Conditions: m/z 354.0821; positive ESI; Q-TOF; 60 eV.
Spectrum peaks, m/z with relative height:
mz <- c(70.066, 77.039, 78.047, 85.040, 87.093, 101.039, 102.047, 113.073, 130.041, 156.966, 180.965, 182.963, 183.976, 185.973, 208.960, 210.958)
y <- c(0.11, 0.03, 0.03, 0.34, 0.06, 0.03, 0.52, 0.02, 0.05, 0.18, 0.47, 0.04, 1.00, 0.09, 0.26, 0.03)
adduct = [M+H]+
formula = C15H20BrN3O2
fragments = 208.960 C9H6BrO+, 183.976 C7H7BrN+, 180.965 C8H6Br+, 156.966 C6H6Br+, 87.093 C4H11N2+, 85.040 C3H5N2O+, 77.039 C6H5+, 70.066 C4H8N+
groups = amide; primary amine; benzene ring; pyrrolidine; aryl bromide
smiles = CC(=O)NC(CC(=O)N1CCC(N)C1)c1ccc(Br)cc1
name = N-{3-[(3S)-3-aminopyrrolidin-1-yl]-1-(4-bromophenyl)-3-oxopropyl}acetamide
